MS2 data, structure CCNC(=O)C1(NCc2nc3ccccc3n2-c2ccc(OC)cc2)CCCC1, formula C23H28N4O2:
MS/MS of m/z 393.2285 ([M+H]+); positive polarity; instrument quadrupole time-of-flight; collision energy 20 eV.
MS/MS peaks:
225.1023; 36 = C14H13N2O+ | 237.1027; 148 = C15H13N2O+ | 254.1286; 22 = C15H16N3O+ | 320.1764; 1000 = C20H22N3O+
348.1714; 342 = C21H22N3O2+ | 393.2294; 704 = C23H29N4O2+
CCS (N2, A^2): 202.4
